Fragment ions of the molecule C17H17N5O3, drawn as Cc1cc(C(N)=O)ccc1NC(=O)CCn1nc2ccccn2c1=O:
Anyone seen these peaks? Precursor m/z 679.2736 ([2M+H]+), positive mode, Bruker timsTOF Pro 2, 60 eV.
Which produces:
# >30%
190.0614,170.0602,136.0508
# 5-30%
340.1386,323.1139,187.0864,148.0517,137.0494,134.0588
Collision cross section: 244.2
